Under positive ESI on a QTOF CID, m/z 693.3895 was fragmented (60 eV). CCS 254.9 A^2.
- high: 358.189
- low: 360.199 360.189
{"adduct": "[2M+Na]+", "neutral_mass": "335.1998", "formula": "C21H25N3O", "fragments": "358.189 C21H25N3NaO+"}
